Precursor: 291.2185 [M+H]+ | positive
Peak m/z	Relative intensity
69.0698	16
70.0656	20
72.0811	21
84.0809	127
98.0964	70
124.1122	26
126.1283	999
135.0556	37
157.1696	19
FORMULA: C16H26N4O
DIAGNOSTIC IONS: 84.0809 = tetrahydropyridinium (piperidine type)
SMILES: CCCN1CCC(N(C)C(=O)NCc2ccncc2)CC1
INSTRUMENT: Bruker timsTOF Pro 2
COLLISION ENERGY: 40 eV
CCS: 170.2
